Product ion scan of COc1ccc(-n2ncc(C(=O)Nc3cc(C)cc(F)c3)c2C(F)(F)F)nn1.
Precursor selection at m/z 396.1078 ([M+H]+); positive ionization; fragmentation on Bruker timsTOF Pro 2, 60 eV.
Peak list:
peaks = [(81.0450, 54, "C4H5N2+"), (82.0294, 28), (83.0295, 545), (89.0391, 69, "C7H5+"), (109.0454, 1000), (129.0466, 28), (136.0528, 29), (158.0406, 31), (166.0217, 36), (173.0498, 38), (176.0414, 130), (178.0470, 91), (194.0167, 40), (204.0423, 30), (223.0435, 149), (228.0525, 62), (237.0655, 28), (248.0592, 101, "C10H7FN5O2+"), (251.0386, 53, "C10H5F2N4O2+"), (266.0647, 30)]
